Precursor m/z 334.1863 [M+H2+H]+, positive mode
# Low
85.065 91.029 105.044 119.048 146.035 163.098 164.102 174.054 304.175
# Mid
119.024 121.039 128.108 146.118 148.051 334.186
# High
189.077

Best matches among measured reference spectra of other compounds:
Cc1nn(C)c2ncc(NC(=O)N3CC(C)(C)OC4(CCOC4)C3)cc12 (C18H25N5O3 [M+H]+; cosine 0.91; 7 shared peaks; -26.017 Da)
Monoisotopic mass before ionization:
331.1644
Assigned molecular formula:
C16H21N5O3
Fragment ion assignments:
189.077 C9H9N4O+, 128.108 C7H14NO+, 121.039 C6H5N2O+, 85.065 C5H9O+
Predicted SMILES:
Cc1nn(C)c2ncc(NC(=O)N3CCOC4(CCOC4)C3)cc12
Which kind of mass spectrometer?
Bruker timsTOF Pro 2
Which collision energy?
20/40/60 eV combined
Collision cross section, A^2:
182.9
